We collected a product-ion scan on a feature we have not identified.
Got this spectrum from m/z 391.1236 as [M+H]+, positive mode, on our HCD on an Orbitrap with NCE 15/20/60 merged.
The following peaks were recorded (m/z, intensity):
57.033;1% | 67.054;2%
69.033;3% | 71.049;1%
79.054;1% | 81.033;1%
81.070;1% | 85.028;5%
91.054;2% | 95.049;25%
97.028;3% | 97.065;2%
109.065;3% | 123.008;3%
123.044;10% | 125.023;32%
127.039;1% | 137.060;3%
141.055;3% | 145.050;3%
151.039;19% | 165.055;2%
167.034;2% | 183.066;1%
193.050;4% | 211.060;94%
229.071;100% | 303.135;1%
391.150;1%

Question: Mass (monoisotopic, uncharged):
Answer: 390.1162
Question: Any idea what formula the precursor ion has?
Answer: C16H23O11+
Question: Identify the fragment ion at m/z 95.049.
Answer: C6H7O+
Question: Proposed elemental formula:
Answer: C16H22O11
Question: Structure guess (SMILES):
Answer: C(O)C1OC(OC2OC=C(C(=O)O)C3CC(=O)OC(C)C23)C(O)C(O)C1O
Question: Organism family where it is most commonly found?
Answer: Oleaceae
